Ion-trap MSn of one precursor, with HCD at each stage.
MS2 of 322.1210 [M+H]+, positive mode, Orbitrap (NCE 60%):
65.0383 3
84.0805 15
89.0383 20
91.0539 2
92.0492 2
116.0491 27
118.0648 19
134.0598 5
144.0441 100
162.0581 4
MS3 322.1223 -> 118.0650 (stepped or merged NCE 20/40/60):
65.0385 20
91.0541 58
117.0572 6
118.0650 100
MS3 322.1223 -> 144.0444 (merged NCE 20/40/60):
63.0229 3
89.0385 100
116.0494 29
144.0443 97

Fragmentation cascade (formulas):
C15H20N3O3S+ -(C7H12N2O3S)-> C8H8N+
C15H20N3O3S+ -(C6H14N2O2S)-> C9H6NO+
Formula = C15H19N3O3S
Smiles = CS(=O)(=O)N1CCCC(NC(=O)c2cc3ccccc3[nH]2)C1
